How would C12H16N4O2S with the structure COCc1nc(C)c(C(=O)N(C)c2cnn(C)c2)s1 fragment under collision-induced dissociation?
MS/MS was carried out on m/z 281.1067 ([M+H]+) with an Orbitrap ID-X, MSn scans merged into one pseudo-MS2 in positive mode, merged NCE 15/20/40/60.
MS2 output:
42.0338	37	C2H4N+
69.9870	17
70.9949	3
83.0602	5	C4H7N2+
107.0603	3
110.0712	97	C5H8N3+
111.0135	9	C5H5NS+
112.0214	4	C5H6NS+
139.0085	13	C6H5NOS+
164.0818	3
180.0590	3
192.0590	14
208.0540	17
221.0857	11	C10H13N4S+
249.0806	100	C11H13N4OS+
281.1073	22	C12H17N4O2S+
